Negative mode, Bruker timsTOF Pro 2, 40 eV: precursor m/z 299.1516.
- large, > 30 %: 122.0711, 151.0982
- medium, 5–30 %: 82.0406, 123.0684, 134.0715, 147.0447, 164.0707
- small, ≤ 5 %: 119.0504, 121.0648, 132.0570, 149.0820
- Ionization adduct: [M-H]-
- Molecular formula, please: C16H20N4O2
- What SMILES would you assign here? Cc1nc(C2CCCN2C(=O)CCc2cccc(O)c2)n[nH]1
